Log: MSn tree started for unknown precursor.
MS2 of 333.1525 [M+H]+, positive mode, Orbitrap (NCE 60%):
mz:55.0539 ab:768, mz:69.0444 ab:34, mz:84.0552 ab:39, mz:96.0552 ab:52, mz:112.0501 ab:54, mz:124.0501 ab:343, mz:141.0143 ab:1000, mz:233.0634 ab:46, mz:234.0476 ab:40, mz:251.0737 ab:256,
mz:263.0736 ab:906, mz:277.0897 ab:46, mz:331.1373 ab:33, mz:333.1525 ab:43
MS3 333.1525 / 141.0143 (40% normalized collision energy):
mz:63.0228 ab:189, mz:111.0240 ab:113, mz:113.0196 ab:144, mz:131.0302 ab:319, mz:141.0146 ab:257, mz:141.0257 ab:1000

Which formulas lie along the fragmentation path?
C17H19F2N4O+, minus C10H16N4 gives C7H3F2O+
Formula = C17H18F2N4O
Name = N-[2-(AZEPAN-1-YL)PYRIMIDIN-5-YL]-2,5-DIFLUOROBENZAMIDE
Smiles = O=C(Nc1cnc(N2CCCCCC2)nc1)c1cc(F)ccc1F
